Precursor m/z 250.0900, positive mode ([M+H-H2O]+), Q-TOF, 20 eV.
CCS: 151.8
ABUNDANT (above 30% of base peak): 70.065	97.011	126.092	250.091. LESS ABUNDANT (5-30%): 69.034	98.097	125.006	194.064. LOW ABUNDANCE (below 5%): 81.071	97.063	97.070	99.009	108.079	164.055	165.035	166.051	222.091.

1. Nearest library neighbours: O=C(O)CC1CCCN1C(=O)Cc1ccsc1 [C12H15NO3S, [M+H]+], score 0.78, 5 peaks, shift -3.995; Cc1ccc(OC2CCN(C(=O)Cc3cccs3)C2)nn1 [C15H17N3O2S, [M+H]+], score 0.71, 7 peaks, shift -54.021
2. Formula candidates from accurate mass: C13H17NO3S (+1.4 ppm), C8H18ClN5OS (+4.6 ppm), C14H10FN5 (+4.7 ppm), C5H13F4N5O3 (-8.1 ppm); 17 CHNOPSFCl formulas within 10 ppm
3. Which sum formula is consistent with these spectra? C13H17NO3S
4. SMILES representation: c1(CC(=O)N(CC(C)C(=O)O)C2CC2)ccsc1
5. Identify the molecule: 3-[N-cyclopropyl-2-(thiophen-3-yl)acetamido]-2-methylpropanoic acid
